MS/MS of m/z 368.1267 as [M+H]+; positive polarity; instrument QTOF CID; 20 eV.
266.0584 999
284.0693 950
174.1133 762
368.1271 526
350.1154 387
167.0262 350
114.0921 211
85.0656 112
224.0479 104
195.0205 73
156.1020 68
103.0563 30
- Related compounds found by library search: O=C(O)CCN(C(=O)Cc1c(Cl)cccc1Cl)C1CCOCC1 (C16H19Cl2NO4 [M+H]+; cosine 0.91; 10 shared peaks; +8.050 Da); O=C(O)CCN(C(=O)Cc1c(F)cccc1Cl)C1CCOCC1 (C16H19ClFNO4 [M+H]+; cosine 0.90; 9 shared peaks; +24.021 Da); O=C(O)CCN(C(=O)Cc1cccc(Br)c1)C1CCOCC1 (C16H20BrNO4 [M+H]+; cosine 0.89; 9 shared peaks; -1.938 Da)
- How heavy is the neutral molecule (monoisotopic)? 367.1187
- Which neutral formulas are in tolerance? C10H24Cl2FN5O4 (+1.3 ppm), C18H22ClNO5 (+2.1 ppm), C21H18FNO4 (-7.0 ppm), C10H23ClFN3O8 (+10.0 ppm); 97 CHNOPSFCl formulas within 10 ppm
- Identify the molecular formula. C18H22ClNO5
- What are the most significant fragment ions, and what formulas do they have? 284.0693 C13H15ClNO4+, 266.0584 C13H13ClNO3+, 174.1133 C8H16NO3+
- What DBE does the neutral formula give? 8
- What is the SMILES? O=C(O)CCN(C(=O)C1COc2ccc(Cl)cc2C1)C1CCOCC1
